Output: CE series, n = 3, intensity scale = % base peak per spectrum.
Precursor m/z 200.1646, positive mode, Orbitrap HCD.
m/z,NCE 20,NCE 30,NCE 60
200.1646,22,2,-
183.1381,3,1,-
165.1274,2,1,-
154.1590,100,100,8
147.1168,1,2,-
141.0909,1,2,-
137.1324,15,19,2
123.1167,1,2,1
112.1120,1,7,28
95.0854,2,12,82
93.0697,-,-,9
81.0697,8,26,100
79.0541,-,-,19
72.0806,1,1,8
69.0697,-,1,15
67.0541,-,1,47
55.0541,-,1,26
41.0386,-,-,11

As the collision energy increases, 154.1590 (C10H20N+) gives way to 81.0697 (C6H9+) as the dominant ion.
adduct	[M+H]+
formula	C11H21NO2
smiles	CC1CCC(C(C)C)C(N)(C(=O)O)C1
